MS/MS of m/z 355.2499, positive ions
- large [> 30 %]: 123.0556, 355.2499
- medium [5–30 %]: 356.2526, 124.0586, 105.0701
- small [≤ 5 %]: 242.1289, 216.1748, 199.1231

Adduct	[M+H]+
Candidate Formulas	C21H30N4O (+1.9 ppm), C11H28F2N10O (+3.0 ppm), C16H36FN2O3P (-6.0 ppm), C21H35FOS (+9.5 ppm); 23 CHNOPSFCl formulas within 10 ppm
Formula	C21H30N4O
Smiles	C1C(C)CN(Cc2ccccc2CNC(=O)c2cn(C)nc2C)CC1C
Instrument	Bruker timsTOF Pro 2
Collision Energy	20/40/60 eV combined
Ccs	189.4
